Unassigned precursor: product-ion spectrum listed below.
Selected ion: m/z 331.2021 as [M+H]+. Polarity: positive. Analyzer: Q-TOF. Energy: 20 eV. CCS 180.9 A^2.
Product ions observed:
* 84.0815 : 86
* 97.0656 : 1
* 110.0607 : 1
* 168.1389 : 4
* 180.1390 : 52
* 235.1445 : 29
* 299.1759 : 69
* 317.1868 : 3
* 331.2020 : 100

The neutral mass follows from [M+H]+ as 331.2021 - 1.0073 = 330.1948 Da.
Within 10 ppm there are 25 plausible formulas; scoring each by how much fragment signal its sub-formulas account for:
C12H26N8OS -0.6 ppm, 100%
C19H26N2O3 +1.5 ppm, 100%
C14H27ClN6O +4.0 ppm, 100%
Parsimony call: C19H26N2O3 (+1.5 ppm, RDBE 8) beats C12H26N8OS, which covers the fragments equally but needs more heteroatom kinds.
Fragments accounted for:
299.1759 C18H23N2O2+, loss of methanol (CH4O)
235.1445 C13H19N2O2+, loss of C6H8O
180.1390 C11H18NO+, loss of C8H9NO2
168.1389 C10H18NO+, loss of C9H9NO2
84.0815 C5H10N+, loss of C14H17NO3; tetrahydropyridinium (piperidine type)
These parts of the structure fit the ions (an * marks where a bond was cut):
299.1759 *C(=O)c1cccc(NC2CCN(C(=O)CC3CCC3)CC2)c1
235.1445 *N1CCC(Nc2cccc(C(=O)OC)c2)CC1
180.1390 *C1CCN(C(=O)CC2CCC2)CC1
168.1389 *CCN(CC*)C(=O)CC1CCC1
ID: c1c(NC2CCN(C(=O)CC3CCC3)CC2)cccc1C(=O)OC  FORMULA: C19H26N2O3
